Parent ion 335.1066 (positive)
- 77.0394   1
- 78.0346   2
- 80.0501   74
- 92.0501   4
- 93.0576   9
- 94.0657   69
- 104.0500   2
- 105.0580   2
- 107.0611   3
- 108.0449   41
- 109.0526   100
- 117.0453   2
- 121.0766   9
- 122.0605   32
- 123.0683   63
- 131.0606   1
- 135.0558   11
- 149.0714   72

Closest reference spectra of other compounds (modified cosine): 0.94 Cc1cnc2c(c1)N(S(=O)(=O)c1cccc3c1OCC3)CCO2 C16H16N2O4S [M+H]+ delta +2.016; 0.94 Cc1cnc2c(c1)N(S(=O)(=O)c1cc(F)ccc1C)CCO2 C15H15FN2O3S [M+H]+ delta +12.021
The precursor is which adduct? [M+H]+
What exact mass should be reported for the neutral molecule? 334.0987
Formulas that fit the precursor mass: C8H20ClFN6O3S (+0.9 ppm), C16H18N2O4S (+1.8 ppm), C10H23ClN2O6S (+8.3 ppm), C13H14N6O5 (-9.7 ppm); 88 CHNOPSFCl formulas within 10 ppm
MolecularFormula: C16H18N2O4S
Annotate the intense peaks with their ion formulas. 149.0714 C8H9N2O+; 135.0558 C7H7N2O+; 123.0683 C7H9NO+; 122.0605 C7H8NO+; 109.0526 C6H7NO+; 108.0449 C6H6NO+; 94.0657 C6H8N+; 80.0501 C5H6N+
Calc. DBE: 9
Identify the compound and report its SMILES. COc1ccc(C)cc1S(=O)(=O)N1CCOc2ncc(C)cc21
Compound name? 1-(2-methoxy-5-methylbenzenesulfonyl)-7-methyl-1H,2H,3H-pyrido[2,3-b][1,4]oxazine
MS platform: Bruker timsTOF Pro 2
Energy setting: 60 eV
Collision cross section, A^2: 172.9
